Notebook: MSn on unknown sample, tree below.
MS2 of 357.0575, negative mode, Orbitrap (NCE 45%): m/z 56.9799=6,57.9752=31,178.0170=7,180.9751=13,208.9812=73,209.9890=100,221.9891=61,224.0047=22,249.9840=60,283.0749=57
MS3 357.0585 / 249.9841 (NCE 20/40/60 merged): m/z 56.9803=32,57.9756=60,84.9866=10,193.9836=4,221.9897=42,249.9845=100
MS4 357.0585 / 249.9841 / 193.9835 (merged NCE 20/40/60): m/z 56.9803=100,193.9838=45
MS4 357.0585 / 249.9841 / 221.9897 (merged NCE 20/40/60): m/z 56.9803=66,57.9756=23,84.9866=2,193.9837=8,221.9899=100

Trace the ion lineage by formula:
C17H14ClN4OS-, minus C7H9N gives C10H5ClN3OS-, minus CN2O gives C9H5ClNS-
C17H14ClN4OS-, minus C7H9N gives C10H5ClN3OS-, minus CO gives C9H5ClN3S-
What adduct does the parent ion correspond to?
[M-H]-
Neutral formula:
C17H15ClN4OS
Proposed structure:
Cc1ccccc1NC(=O)CSc1n[nH]c(-c2ccc(Cl)cc2)n1
